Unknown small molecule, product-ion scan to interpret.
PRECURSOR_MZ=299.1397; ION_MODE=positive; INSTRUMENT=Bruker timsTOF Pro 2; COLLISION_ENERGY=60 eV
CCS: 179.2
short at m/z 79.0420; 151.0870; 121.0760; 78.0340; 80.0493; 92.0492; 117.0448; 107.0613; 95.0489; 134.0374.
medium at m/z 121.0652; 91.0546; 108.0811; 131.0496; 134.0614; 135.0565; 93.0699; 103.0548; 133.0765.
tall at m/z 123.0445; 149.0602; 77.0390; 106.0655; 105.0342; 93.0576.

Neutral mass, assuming [M+H]+: 299.1397 - 1.0073 = 298.1324 Da.
Accurate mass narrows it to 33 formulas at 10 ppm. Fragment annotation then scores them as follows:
C14H19FN2O4 -1.5 ppm, 99%
C17H18N2O3 +2.3 ppm, 97%
C12H19ClN6O +5.2 ppm, 99%
C10H15FN8O2 +7.5 ppm, 100%
Rather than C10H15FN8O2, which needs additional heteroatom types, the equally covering C17H18N2O3 is selected (+2.3 ppm, RDBE 10).
Fragment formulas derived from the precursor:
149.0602 C9H9O2+, loss of C8H10N2O
123.0445 C7H7O2+, loss of C10H12N2O
121.0652 C8H9O+, loss of C9H10N2O2
108.0811 C7H10N+, loss of C10H9NO3
106.0655 C7H8N+, loss of C10H11NO3
105.0342 C7H5O+, loss of C10H14N2O2
93.0576 C6H7N+, loss of C11H12NO3
91.0546 C7H7+, loss of C10H12N2O3; benzyl/tropylium
77.0390 C6H5+, loss of C11H14N2O3; phenyl
Cleavage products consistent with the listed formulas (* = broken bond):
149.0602 *Cc1ccc2c(c1)OCCO2
108.0811 *c1ccncc1CC
106.0655 *c1ccncc1CC
93.0576 *Cc1cnccc1*
Compound: c1(C(=O)NCc2ccc3c(c2)OCCO3)ccncc1CC; Formula: C17H18N2O3
